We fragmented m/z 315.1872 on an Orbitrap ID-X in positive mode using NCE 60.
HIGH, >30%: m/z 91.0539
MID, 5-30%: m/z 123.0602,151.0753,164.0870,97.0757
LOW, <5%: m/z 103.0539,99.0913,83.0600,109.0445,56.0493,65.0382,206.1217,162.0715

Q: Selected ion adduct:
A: [M+H]+
Q: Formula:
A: C19H23FN2O
Q: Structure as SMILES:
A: OC(CN1CCN(Cc2ccccc2)CC1)c1ccc(F)cc1
